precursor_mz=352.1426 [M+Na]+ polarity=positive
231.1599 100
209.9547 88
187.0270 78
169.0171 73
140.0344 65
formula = C21H19N3O
smiles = CC(=NNC(=O)C(c1ccccc1)c1ccccc1)c1ccccn1
instrument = Orbitrap ID-X
collision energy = NCE 60
